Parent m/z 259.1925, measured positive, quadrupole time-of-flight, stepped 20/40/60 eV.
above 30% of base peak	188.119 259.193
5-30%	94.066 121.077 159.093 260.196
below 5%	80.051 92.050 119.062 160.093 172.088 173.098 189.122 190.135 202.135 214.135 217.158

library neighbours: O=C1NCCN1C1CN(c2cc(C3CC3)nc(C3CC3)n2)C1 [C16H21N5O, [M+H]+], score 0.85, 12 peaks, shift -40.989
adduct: [M+H]+
formula: C15H22N4
groups: tertiary amine, pyrimidine
smiles: CN(C)C1CN(c2nc(C3CC3)nc3c2CCC3)C1
name: 1-{2-cyclopropyl-5H,6H,7H-cyclopenta[d]pyrimidin-4-yl}-N,N-dimethylazetidin-3-amine
